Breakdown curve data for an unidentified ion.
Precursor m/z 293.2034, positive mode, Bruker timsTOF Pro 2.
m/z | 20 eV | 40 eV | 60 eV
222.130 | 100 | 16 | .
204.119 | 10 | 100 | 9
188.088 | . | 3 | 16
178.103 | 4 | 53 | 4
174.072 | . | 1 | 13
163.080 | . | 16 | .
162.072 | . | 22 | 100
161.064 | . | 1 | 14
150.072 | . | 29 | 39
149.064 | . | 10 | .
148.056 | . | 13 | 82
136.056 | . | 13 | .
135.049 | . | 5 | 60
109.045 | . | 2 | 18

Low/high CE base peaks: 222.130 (C13H17FNO+) / 162.072 (C10H9FN+).
Q: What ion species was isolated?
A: [M+H]+
Q: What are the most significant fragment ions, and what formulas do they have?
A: 222.130 C13H17FNO+; 204.119 C13H15FN+; 188.088 C12H11FN+; 178.103 C11H13FN+; 174.072 C11H9FN+; 163.080 C10H10FN+; 162.072 C10H9FN+; 161.064 C10H8FN+
Q: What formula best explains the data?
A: C17H25FN2O
Q: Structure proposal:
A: C=C(C)CNC(C)c1cc(F)ccc1N1CCC(O)CC1
